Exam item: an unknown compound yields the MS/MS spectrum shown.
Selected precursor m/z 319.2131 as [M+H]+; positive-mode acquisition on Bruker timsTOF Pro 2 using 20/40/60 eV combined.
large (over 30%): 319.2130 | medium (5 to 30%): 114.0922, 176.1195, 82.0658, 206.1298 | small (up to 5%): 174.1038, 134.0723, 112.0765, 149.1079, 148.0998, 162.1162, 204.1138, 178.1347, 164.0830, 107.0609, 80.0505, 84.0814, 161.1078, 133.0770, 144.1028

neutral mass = 318.2056
formula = C17H26N4O2
smiles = COC1CC(C(=O)NCc2ccnc(N3CCCC3)c2)N(C)C1
